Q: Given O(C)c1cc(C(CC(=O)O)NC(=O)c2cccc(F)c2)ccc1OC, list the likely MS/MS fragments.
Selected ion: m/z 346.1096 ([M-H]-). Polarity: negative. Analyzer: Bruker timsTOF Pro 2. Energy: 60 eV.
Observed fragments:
> 95.0306 -- 100
> 133.0168 -- 2
> 134.0247 -- 2
> 138.0362 -- 24
> 149.0466 -- 6
> 149.0496 -- 9
> 184.0554 -- 6
> 190.0520 -- 5
> 257.0461 -- 4
